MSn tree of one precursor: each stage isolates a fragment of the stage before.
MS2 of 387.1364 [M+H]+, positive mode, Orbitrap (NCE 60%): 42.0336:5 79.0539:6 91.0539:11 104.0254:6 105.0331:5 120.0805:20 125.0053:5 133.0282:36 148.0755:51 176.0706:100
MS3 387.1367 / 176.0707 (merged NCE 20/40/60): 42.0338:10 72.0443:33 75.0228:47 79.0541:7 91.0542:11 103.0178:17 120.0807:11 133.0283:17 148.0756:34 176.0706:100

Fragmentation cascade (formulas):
C20H23N2O4S+, minus C10H13NO2S gives C10H10NO2+
formula: C20H22N2O4S
name: N1,N1-dimethyl-N3-[(1r,3r)-3-(benzenesulfonyl)cyclobutyl]benzene-1,3-dicarboxamide
smiles: CN(C)C(=O)c1cccc(C(=O)NC2CC(S(=O)(=O)c3ccccc3)C2)c1
